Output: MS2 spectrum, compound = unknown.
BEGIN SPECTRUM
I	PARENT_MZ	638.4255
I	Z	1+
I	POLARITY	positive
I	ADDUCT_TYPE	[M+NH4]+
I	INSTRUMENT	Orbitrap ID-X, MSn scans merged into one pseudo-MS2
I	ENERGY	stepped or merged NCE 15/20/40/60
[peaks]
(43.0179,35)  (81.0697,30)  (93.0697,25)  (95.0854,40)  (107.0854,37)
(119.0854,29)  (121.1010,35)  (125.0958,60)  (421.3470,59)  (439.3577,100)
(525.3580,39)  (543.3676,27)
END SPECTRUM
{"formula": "C35H56O9", "class": "Prenol lipids / Triterpenoids", "smiles": "O=C(O)CC(=O)OC1CCC2(C)C(CCC3(C)C2CC(OC(C)=O)C2C3(C)CCC2(O)C(C)(O)CCC(O)C(=C)C)C1(C)C", "reported_from": "Betula pendula"}
